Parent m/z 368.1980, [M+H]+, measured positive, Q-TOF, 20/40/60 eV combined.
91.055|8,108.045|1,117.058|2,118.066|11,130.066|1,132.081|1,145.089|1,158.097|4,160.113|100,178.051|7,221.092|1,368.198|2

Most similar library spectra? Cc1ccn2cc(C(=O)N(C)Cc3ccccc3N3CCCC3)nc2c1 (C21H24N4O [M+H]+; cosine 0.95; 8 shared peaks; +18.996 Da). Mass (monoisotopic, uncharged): 367.1896. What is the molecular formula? C21H25N3O3. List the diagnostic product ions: 91.055 = benzyl/tropylium. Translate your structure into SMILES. CC(=O)Nc1ccc(O)c(C(=O)N(C)Cc2ccccc2N2CCCC2)c1.
